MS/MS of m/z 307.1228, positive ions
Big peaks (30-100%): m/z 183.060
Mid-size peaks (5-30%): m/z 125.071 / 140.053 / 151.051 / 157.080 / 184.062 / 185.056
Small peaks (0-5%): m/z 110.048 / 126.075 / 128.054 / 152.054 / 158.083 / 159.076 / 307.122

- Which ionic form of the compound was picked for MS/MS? [M+H]+
- Predicted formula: C14H18N4O2S
- What's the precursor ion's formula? C14H19N4O2S+
- Fragment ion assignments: 183.060 C8H11N2OS+, 157.080 C7H13N2S+, 151.051 C7H7N2O2+, 140.053 C7H10NS+, 125.071 C6H9N2O+
- How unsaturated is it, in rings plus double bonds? 8
- Predicted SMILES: N(C(=O)NCC(C)c1ncc(C)s1)c1cccnc1OC
- Which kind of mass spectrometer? Bruker timsTOF Pro 2
- Energy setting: 20 eV
- CCS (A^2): 171.1
